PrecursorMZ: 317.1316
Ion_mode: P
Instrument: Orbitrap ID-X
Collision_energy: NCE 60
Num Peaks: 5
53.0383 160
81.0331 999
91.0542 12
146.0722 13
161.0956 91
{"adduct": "[M+H]+", "neutral_mass": "316.1245", "fragments": "161.0956 C11H13O+, 81.0331 C5H5O+, 53.0383 C4H5+", "formula": "C17H20N2O2S", "groups": "amide; benzene ring; furan", "smiles": "CC(C)(C)c1ccc(C(=O)NC(=S)NCc2ccco2)cc1"}
